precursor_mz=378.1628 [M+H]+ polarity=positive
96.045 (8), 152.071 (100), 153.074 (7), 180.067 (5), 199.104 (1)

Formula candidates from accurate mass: C12H27ClF2N5O2P (-1.0 ppm), C19H21F2N3O3 (+1.1 ppm), C17H29ClNO4P (+8.6 ppm), C17H23N5O3S (+8.9 ppm); 92 CHNOPSFCl formulas within 10 ppm. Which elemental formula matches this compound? C19H21F2N3O3. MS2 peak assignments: 180.067 C9H10NO3+. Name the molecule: 1-{3-[4-(2,6-difluorophenyl)piperazin-1-yl]-2-hydroxy-2-methyl-3-oxopropyl}-1,2-dihydropyridin-2-one. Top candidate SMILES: CC(O)(Cn1ccccc1=O)C(=O)N1CCN(c2c(F)cccc2F)CC1. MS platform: Bruker timsTOF Pro 2. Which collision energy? 40 eV. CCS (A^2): 176.4.
